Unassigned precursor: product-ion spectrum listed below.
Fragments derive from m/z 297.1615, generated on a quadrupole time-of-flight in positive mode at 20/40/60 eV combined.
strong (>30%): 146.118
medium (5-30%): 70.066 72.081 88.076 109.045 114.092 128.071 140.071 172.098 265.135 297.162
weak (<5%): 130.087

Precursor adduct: [M+H]+
Mass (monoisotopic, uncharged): 296.1536
What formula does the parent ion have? C15H22FN2O3+
For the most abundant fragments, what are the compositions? 265.135 C14H18FN2O2+, 172.098 C8H14NO3+, 146.118 C7H16NO2+, 128.071 C6H10NO2+, 114.092 C6H12NO+, 109.045 C7H6F+, 88.076 C4H10NO+, 70.066 C4H8N+
What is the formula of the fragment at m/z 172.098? C8H14NO3+
What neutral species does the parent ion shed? CH4O (methanol) to 265.135
Fingerprint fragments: 109.045 = fluorobenzyl
Suggest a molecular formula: C15H21FN2O3
Unsaturation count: 6
Which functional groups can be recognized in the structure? methoxy, urea, benzene ring, morpholine, aryl fluoride
What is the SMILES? C(NC(=O)N1CC(C)OC(COC)C1)c1cccc(F)c1
